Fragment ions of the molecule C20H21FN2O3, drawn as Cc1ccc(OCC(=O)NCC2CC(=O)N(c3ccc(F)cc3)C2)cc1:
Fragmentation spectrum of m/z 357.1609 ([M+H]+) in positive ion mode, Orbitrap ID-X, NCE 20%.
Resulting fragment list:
30-100%:
357.1604 [C20H22FN2O3+]
5-30%:
339.1498 [C20H20FN2O2+],138.0544 [C7H8NO2+],121.0642 [C8H9O+],135.0435 [C8H7O2+]
0-5%:
133.0643 [C9H9O+],44.0492 [C2H6N+],249.1030 [C13H14FN2O2+],221.1080 [C12H14FN2O+],228.1019 [C14H14NO2+],138.0708 [C8H9FN+],178.0659 [C10H9FNO+],209.1082 [C11H14FN2O+],192.0812
